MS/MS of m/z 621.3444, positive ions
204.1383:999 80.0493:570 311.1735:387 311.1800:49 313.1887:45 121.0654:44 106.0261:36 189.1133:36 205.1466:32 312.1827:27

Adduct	[2M+H]+
Formula	C19H22N2O2
Groups	amide, methoxy, benzene ring, pyridine
Smiles	COc1ccc(C2CCCCCN2C(=O)c2ccncc2)cc1
Instrument	Bruker timsTOF Pro 2
Collision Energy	60 eV
Ccs	263.4
